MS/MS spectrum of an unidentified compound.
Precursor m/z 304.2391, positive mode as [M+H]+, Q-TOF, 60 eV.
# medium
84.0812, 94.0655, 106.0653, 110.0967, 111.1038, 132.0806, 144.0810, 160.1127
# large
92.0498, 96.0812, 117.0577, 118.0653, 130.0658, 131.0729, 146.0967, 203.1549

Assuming [M+H]+, subtracting the adduct gives 304.2391 - 1.0073 = 303.2318 Da for the neutral.
6 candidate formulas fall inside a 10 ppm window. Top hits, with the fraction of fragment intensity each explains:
C15H30FN3O2 -1.3 ppm, 20%
C18H29N3O +2.5 ppm, 100%
C16H34NO2P -2.9 ppm, 32%
C11H26FN9 +7.6 ppm, 47%
Highest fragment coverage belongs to C18H29N3O, which deviates by +2.5 ppm and has RDBE 6.
Explaining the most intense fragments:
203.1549 C13H19N2+, loss of C5H11NO
146.0967 C10H12N+, loss of C8H18N2O
131.0729 C9H9N+, loss of C9H21N2O
130.0658 C9H8N+, loss of C9H22N2O
118.0653 C8H8N+, loss of C10H22N2O
117.0577 C8H7N+, loss of C10H23N2O
96.0812 C6H10N+, loss of C12H20N2O
92.0498 C6H6N+, loss of C12H24N2O
84.0812 C5H10N+, loss of C13H20N2O; tetrahydropyridinium (piperidine type)
The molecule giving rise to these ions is CC(C)CNC(=O)C(C)N1CCC(Cc2cccnc2)CC1 (C18H29N3O).
